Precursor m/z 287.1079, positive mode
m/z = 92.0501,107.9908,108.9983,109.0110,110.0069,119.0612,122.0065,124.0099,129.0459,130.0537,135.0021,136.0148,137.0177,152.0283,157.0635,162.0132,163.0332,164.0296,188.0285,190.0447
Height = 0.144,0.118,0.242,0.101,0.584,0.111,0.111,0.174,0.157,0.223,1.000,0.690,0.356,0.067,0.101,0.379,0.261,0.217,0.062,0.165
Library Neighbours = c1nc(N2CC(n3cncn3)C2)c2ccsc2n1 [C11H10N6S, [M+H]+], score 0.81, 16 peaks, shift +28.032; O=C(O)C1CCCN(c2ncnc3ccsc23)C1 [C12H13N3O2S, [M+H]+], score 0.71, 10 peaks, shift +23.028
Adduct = [M+H]+
Neutral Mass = 286.1001
Candidate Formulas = C13H14N6S (+2.0 ppm), C10H21ClFN2O2P (-2.4 ppm), C9H19FN2O5S (+2.6 ppm), C11H20ClFO5 (+8.0 ppm), C13H11FN6O (+9.7 ppm); 40 CHNOPSFCl formulas within 10 ppm
Formula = C13H14N6S
Fragments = 164.0296 C7H6N3S+, 163.0332 C8H7N2S+, 162.0132 C7H4N3S+, 137.0177 C6H5N2S+, 135.0021 C6H3N2S+
Groups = thiophene, pyrimidine
Smiles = Cc1nc(C)n(C2CN(c3ncnc4sccc34)C2)n1
Name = 3,5-dimethyl-1-(1-{thieno[2,3-d]pyrimidin-4-yl}azetidin-3-yl)-1H-1,2,4-triazole
Instrument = Bruker timsTOF Pro 2
Collision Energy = 60 eV
Ccs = 168.4
